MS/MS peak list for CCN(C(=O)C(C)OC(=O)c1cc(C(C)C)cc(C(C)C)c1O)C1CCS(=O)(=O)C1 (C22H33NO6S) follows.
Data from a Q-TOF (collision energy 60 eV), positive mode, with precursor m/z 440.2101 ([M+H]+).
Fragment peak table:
95.083, 3; 107.051, 6 C7H7O+; 131.088, 3; 133.075, 5; 133.102, 14 C10H13+; 147.080, 14 C10H11O+; 205.124, 100 C13H17O2+
